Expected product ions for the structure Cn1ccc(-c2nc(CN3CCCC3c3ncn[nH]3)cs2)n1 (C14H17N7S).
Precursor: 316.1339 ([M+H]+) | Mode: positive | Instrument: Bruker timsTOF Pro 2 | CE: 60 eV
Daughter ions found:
70.9957  239; 81.0455  21 (C4H5N2+); 107.0611  26 (C6H7N2+); 108.0562  1000 (C5H6N3+); 122.0713  27 (C6H8N3+); 134.0719  25 (C7H8N3+); 137.0175  43 (C6H5N2S+); 151.0326  46 (C7H7N2S+); 178.0440  567 (C8H8N3S+)
Ion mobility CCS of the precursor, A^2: 173.5
